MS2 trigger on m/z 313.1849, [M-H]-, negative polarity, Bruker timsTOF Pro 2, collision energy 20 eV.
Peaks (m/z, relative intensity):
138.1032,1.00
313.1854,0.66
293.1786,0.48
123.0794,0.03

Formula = C15H24F2N4O
Smiles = CC(C)c1nn(C)cc1NC(=O)NCCC1CCC(F)(F)C1
